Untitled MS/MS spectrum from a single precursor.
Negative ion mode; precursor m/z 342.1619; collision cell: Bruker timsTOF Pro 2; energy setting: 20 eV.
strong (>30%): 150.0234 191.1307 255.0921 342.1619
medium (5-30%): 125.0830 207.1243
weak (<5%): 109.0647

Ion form [M-H]-; neutral M computed as 342.1619 + 1.0073 = 343.1692.
Elemental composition C14H25N5O3S (+4.0 ppm, RDBE 5), picked from 43 formulas within 10 ppm.
Going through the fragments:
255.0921 C10H15N4O2S-, loss of morpholine (C4H9NO)
191.1307 C10H15N4-, loss of C4H9NO3S
150.0234 C4H8NO3S-, loss of C10H16N4
125.0830 C5H9N4-, loss of C9H15NO3S
Here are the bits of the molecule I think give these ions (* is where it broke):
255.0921 *S(=O)(=O)C1CCCN(Cc2n[nH]c(CC)n2)C1
191.1307 *C1CCCN(Cc2n[nH]c(CC)n2)C1
150.0234 *S(=O)(=O)N1CCOCC1
125.0830 *N(*)Cc1n[nH]c(CC)n1
Our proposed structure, CCc1nc(CN2CCCC(S(=O)(=O)N3CCOCC3)C2)n[nH]1, matches the formula C14H25N5O3S.
